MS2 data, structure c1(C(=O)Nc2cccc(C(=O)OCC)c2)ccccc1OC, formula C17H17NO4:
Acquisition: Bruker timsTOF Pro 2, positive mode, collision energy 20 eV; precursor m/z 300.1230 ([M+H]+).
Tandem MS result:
S, >30% at m/z 135.0450; 254.0815.
M, 5-30% at m/z 272.0919; 300.1232.
